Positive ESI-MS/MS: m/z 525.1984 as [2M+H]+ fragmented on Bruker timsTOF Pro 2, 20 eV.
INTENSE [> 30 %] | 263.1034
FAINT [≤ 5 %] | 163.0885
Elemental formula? C13H14N2O4
Predicted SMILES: C1C(=O)N(c2ccc(NC(C)=O)cc2)CC1C(=O)O
Name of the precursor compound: 1-(4-acetamidophenyl)-5-oxopyrrolidine-3-carboxylic acid
